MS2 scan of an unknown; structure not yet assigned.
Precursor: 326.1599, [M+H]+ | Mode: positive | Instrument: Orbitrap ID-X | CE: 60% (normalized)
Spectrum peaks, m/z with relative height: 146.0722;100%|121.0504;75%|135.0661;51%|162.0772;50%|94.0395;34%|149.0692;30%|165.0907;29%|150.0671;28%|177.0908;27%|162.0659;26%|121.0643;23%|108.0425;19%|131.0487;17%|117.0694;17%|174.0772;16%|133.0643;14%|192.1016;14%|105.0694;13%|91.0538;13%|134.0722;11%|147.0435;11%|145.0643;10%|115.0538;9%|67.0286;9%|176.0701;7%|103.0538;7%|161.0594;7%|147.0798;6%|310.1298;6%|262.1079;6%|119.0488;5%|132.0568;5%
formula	C17H19N5O2
smiles	COc1cc2c(cc1OC)CN(c1nccn3c(C)nnc13)CC2
